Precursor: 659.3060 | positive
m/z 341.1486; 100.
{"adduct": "[2M+Na]+", "formula": "C17H22N2O4", "instrument": "Bruker timsTOF Pro 2", "collision_energy": "20 eV", "ccs": "234.2"}
